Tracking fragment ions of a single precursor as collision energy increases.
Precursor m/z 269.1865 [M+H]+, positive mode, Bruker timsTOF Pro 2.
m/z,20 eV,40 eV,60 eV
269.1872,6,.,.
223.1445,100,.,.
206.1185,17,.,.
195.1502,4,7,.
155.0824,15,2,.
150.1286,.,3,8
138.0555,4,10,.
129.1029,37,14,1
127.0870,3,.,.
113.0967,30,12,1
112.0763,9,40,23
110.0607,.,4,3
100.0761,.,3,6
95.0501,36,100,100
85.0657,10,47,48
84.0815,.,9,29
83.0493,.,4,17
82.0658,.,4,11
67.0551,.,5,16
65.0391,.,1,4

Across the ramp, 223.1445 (C12H19N2O2+) is the base peak at the low end and 95.0501 (C6H7O+) at the high end.
Fragments: 223.1445 C12H19N2O2+, 206.1185 C12H16NO2+, 155.0824 C7H11N2O2+, 138.0555 C7H8NO2+, 129.1029 C6H13N2O+, 113.0967 C7H13O+, 112.0763 C6H10NO+, 95.0501 C6H7O+
Formula: C14H24N2O3
Smiles: C(N)(=O)C1CN(C(=O)C2(OCC)CCCC2)CC1C
